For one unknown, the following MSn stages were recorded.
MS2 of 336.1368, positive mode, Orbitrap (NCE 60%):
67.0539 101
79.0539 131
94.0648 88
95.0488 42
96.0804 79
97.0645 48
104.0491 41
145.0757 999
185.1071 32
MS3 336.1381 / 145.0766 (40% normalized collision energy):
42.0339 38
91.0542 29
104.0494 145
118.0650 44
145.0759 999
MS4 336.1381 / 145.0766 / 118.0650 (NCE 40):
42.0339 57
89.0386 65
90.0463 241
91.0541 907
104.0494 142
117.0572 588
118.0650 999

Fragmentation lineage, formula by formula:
C16H22N3O3S+, minus C7H13NO3S gives C9H9N2+, minus CHN gives C8H8N+
- Precursor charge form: [M+H]+
- What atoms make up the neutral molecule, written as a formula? C16H21N3O3S
- Identify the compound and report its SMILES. CS(=O)(=O)NC1CC(Cn2ccnc2-c2ccccc2)CC1O
